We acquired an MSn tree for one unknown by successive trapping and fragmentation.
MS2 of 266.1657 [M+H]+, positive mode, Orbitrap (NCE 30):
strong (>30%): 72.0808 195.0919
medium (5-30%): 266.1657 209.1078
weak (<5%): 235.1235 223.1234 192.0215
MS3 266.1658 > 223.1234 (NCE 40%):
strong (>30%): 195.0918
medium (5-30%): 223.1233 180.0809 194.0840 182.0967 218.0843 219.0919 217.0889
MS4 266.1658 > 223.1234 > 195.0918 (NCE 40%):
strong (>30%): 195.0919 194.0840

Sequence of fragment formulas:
C17H20N3+ -(C2H5N)-> C15H15N2+ -(C2H4)-> C13H11N2+
{"formula": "C17H19N3", "name": "mirtazapine", "smiles": "CN1CCN2c3ncccc3Cc3ccccc3C2C1"}
